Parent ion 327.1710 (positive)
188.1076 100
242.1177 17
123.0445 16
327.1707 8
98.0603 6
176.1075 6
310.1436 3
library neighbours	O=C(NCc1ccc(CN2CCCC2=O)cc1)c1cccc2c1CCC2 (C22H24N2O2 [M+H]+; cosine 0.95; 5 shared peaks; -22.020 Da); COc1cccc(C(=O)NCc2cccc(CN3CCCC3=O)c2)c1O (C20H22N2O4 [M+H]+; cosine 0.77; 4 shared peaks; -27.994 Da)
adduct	[M+H]+
neutral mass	326.1630
candidate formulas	C19H22N2O3 (+2.1 ppm), C17H27O4P (-3.0 ppm), C15H28ClFO4 (-7.0 ppm); 39 CHNOPSFCl formulas within 10 ppm
formula	C19H22N2O3
fragments	242.1177 C15H16NO2+, 188.1076 C12H14NO+, 123.0445 C7H7O2+
smiles	CCc1occc1C(=O)NCc1ccc(CN2CCCC2=O)cc1
instrument	Bruker timsTOF Pro 2
collision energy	20 eV
ccs	175.2
